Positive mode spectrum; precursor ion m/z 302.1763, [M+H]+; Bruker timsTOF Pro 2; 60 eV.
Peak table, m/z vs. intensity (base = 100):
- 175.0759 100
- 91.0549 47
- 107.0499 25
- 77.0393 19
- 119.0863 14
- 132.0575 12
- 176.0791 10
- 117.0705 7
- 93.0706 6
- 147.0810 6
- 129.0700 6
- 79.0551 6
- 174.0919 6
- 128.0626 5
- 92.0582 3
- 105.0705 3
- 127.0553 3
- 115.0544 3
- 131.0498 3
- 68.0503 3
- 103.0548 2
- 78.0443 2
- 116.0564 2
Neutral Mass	301.1678
Precursor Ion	C18H24NO3+
Fragments	175.0759 C11H11O2+, 107.0499 C7H7O+, 91.0549 C7H7+
Diagnostic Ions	107.0499 = hydroxybenzyl; 91.0549 = benzyl/tropylium; 77.0393 = phenyl
Formula	C18H23NO3
Smiles	O=C(c1cc2c(cc1O)CCCC2)N1C2CCC1CC(O)C2
